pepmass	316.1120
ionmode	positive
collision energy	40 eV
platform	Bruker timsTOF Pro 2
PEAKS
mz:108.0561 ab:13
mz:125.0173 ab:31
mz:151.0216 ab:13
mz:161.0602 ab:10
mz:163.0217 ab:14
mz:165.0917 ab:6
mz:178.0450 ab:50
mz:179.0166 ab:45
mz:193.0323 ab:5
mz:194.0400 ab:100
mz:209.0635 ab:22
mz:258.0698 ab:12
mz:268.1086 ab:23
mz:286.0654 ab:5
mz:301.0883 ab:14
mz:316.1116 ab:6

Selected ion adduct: [M+H]+
Anyone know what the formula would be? C16H17N3O2S
Elucidated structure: COc1ccc(-c2nc(-c3cnn(C)c3)sc2C)c(OC)c1
